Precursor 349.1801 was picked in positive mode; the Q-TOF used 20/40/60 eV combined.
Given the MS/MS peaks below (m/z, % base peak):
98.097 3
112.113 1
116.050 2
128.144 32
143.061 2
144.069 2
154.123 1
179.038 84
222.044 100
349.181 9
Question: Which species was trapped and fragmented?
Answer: [M+H]+
Question: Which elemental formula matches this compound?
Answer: C18H25ClN4O
Question: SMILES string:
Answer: CC1CCN(C(=O)NCc2nc3cccc(Cl)c3n2C)CC1(C)C
